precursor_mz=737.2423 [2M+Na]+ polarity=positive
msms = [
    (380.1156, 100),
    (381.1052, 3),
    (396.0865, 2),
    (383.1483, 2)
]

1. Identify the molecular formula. C17H19N5O2S
2. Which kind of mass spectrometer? Bruker timsTOF Pro 2
3. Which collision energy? 40 eV
4. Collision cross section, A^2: 260.8
